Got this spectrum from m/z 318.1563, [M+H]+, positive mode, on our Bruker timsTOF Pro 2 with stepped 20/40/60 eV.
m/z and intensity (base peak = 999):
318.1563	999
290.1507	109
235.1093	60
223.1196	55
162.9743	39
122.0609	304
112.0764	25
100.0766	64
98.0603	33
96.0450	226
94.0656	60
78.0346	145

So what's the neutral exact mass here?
317.1488
What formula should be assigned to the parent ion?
C15H20N5O3+
Identify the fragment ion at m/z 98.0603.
C5H8NO+
Determine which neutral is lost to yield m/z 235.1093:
C3H5N3
Formula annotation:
C15H19N5O3
Unsaturation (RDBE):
9
Functional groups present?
amide, pyridine, morpholine
SMILES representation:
CC(Oc1cccnc1)C(=O)N1CCOC(Cn2ccnn2)C1
